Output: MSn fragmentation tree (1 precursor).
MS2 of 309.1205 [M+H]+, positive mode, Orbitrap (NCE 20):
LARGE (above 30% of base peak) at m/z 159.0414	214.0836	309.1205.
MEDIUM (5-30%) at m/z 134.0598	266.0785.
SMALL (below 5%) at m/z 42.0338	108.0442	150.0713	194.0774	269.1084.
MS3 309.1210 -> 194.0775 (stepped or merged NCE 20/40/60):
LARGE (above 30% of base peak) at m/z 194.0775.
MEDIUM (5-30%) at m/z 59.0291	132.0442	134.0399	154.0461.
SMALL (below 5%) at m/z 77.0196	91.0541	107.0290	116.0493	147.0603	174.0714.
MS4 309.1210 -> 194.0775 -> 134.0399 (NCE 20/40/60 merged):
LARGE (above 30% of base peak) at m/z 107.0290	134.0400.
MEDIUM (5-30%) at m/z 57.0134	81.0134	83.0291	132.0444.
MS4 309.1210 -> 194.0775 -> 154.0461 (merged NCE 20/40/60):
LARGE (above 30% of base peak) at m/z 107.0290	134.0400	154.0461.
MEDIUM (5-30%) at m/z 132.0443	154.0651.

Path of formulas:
C16H16F3N2O+ -(C5H6FNO)-> C11H10F2N+ -(C3H5F)-> C8H5FN+
C16H16F3N2O+ -(C5H6FNO)-> C11H10F2N+ -(C3H4)-> C8H6F2N+
{"formula": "C16H15F3N2O", "smiles": "c1cnccc1OC1CN(Cc2ccccc2C(F)(F)F)C1"}
